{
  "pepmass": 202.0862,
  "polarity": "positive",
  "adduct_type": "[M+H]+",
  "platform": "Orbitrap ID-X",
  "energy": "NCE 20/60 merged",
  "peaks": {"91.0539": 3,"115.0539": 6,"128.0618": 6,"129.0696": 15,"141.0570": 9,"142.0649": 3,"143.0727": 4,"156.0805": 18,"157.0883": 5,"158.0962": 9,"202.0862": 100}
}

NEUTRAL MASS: 201.0790
FORMULA: C12H11NO2
PRECURSOR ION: C12H12NO2+
SMILES: Cc1ccc2nc(C)c(C(=O)O)cc2c1
